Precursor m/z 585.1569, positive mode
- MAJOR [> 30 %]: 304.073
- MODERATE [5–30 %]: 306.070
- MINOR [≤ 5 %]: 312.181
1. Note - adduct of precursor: [2M+Na]+
2. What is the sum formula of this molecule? C12H15N3O3S
3. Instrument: Bruker timsTOF Pro 2
4. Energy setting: 20/40/60 eV combined
5. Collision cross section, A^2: 227.2
